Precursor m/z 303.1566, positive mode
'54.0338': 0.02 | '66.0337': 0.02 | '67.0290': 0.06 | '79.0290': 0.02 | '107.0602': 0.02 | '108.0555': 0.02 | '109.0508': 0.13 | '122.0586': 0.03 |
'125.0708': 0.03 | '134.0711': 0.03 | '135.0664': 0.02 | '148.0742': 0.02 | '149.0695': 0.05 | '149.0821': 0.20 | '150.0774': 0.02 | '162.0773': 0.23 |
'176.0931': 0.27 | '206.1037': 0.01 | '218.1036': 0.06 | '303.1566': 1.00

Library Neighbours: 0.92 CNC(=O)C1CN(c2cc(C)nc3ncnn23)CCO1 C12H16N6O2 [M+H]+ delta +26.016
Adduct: [M+H]+
Formula: C14H18N6O2
Precursor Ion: C14H19N6O2+
Smiles: Cc1cc(N2CCOC(C(=O)NC3CC3)C2)n2ncnc2n1
Instrument: Orbitrap ID-X, MSn scans merged into one pseudo-MS2
Collision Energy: merged NCE 20/40/60
